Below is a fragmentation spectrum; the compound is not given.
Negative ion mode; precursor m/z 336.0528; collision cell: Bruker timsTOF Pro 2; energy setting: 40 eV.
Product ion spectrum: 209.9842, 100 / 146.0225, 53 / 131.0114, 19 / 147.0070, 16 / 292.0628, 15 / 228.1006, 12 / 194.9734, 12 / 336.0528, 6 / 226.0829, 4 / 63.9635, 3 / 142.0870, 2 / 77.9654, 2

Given [M-H]-, one obtains M = 336.0528 + 1.0073 = 337.0601 Da.
Mass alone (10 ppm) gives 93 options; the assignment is C13H14F3NO4S, error +1.5 ppm, RDBE 6.
Fragment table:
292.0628 C12H13F3NO2S-, loss of carbon dioxide (CO2)
209.9842 C6H3F3NO2S-, loss of C7H10O2
194.9734 C6H2F3O2S-, loss of C7H11NO2
131.0114 C6H2F3-, loss of C7H11NO4S
63.9635 O2S-, loss of C13H13F3NO2
Possible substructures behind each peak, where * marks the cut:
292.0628 *C1CCC(NS(=O)(=O)c2cc(F)c(F)c(F)c2)CC1
209.9842 *NS(=O)(=O)c1cc(F)c(F)c(F)c1
194.9734 *S(=O)(=O)c1cc(F)c(F)c(F)c1
131.0114 *c1cc(F)c(F)c(F)c1
Everything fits O=C(O)C1CCC(NS(=O)(=O)c2cc(F)c(F)c(F)c2)CC1, a C13H14F3NO4S molecule.
